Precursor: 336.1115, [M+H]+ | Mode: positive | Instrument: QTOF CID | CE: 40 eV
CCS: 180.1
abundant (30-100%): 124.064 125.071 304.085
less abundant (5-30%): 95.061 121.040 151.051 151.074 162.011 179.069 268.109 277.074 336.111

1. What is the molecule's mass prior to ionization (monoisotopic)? 335.1037
2. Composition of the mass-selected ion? C16H19ClN3O3+
3. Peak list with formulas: 304.085 C15H15ClN3O2+; 277.074 C14H14ClN2O2+; 268.109 C15H14N3O2+; 162.011 C9H5ClN+; 151.051 C7H7N2O2+; 125.071 C6H9N2O+; 121.040 C6H5N2O+; 95.061 C5H7N2+
4. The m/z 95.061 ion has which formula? C5H7N2+
5. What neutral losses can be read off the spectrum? CH4O (methanol) to 304.085
6. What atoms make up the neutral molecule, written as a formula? C16H18ClN3O3
7. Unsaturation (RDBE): 9
8. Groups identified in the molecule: amide; methoxy; benzene ring; imidazole; aryl chloride
9. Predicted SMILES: COC(CNC(=O)c1cnc2n1CCOC2)c1ccccc1Cl
